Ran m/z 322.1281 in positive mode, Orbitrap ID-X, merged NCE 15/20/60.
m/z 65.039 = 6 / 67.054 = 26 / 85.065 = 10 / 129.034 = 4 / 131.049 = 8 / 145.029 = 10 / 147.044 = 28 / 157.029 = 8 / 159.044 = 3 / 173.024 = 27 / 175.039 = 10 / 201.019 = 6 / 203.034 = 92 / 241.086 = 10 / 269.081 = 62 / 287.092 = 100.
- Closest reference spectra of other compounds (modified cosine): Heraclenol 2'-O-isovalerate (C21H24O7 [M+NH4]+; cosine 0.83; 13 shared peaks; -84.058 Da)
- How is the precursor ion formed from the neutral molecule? [M+NH4]+
- Anyone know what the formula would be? C16H16O6
- Which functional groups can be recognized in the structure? alcohol; benzene ring; furan
- Exam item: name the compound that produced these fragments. Heraclenol
- Tentative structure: c12occc1cc1ccc(=O)oc1c2OCC(O)C(C)(C)O
- Occurrence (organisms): Skimmia laureola, Rhadinothamnus rudis and 9 more
